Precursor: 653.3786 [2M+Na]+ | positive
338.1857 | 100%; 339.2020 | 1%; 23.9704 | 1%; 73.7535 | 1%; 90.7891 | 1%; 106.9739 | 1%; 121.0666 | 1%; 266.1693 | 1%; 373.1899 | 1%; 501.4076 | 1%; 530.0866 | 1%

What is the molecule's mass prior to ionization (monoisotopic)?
315.1947
Proposed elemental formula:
C18H25N3O2
Enter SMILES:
O=C(NCC(CO)CC1CCCCC1)c1ccc2[nH]cnc2c1
Which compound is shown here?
N-[2-(cyclohexylmethyl)-3-hydroxypropyl]-1H-1,3-benzodiazole-5-carboxamide
Instrument:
Bruker timsTOF Pro 2
Collision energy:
60 eV
Collision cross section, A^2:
265.7
